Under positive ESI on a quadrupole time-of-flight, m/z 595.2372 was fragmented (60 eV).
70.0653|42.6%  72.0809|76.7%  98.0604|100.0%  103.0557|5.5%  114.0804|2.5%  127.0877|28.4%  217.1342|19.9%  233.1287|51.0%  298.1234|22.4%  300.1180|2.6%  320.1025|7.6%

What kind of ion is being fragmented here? [2M+H]+
Elemental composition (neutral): C13H19N3O3S
Fragmentation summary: 98.0604 C5H8NO+, 72.0809 C4H10N+, 70.0653 C4H8N+
What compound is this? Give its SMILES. NS(=O)(=O)c1ccc(CCNC(=O)N2CCCC2)cc1
So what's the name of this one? N-[2-(4-sulfamoylphenyl)ethyl]pyrrolidine-1-carboxamide
